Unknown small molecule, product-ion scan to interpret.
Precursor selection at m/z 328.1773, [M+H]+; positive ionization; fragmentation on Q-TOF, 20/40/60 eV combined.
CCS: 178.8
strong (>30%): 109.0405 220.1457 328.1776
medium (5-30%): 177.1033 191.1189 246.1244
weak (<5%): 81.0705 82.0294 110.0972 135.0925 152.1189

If [M+H]+ is correct, the neutral compound is 328.1773 - 1.0073 = 327.1700 Da.
Of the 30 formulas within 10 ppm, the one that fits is C17H21N5O2 (+1.5 ppm, RDBE 10).
So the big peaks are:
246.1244 C13H16N3O2+, loss of C4H6N2
220.1457 C12H18N3O+, loss of C5H4N2O
191.1189 C11H15N2O+, loss of C6H7N3O
177.1033 C10H13N2O+, loss of C7H9N3O
109.0405 C5H5N2O+, loss of C12H17N3O
Fragment-to-structure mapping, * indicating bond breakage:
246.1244 *C(=O)N1CC2CCCC2(c2nnc(C3CC3)o2)C1
177.1033 *C1CCCC1(*)c1nnc(C2CC2)o1
Annotation: Cc1[nH]ncc1C(=O)N1CC2CCCC2(c2nnc(C3CC3)o2)C1, C17H21N5O2
Isomers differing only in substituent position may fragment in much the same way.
